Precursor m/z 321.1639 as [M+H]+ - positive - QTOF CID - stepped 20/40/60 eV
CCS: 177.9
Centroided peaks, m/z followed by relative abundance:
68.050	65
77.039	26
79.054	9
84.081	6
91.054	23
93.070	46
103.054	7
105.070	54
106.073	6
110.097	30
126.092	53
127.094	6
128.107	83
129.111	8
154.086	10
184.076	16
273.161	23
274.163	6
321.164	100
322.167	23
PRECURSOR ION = C17H25N2O2S+
FORMULA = C17H24N2O2S
SMILES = CSCc1cccc(CNC(=O)N2C3CCC2CC(O)C3)c1
